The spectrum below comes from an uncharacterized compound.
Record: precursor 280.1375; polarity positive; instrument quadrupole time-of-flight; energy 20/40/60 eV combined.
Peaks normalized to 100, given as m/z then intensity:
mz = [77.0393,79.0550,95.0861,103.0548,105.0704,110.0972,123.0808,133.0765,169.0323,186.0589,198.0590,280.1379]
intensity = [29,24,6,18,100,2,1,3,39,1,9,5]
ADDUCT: [M+H-H2O]+
FORMULA: C15H23NO3S
GROUPS: alcohol, sulfonamide, benzene ring
SMILES: Cc1ccc(S(=O)(=O)NC2CCCCCC2O)c(C)c1
